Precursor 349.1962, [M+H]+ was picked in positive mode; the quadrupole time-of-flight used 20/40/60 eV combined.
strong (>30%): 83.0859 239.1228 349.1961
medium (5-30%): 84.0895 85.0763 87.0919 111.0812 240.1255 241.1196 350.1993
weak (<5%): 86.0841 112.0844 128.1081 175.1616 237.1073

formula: C16H29FN2O3S
fragments: 239.1228 C9H20FN2O2S+; 111.0812 C7H11O+; 83.0859 C6H11+
groups: amide, sulfonamide, piperazine
smiles: CC(C)(CF)CS(=O)(=O)N1CCN(C(=O)C2CCCCC2)CC1
